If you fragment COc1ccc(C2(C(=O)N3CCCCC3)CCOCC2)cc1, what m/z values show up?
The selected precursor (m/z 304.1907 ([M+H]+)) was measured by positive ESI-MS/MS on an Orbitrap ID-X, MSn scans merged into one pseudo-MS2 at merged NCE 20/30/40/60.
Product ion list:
peaks = [(191.1065,100),(133.0647,55),(147.0803,26),(304.1911,24),(121.0647,22),(161.0960,22),(135.0804,21),(163.0752,16),(91.0541,14),(103.0541,11),(89.0385,10),(79.0541,10),(118.0412,10),(90.0463,8),(105.0698,8),(173.0961,7)]
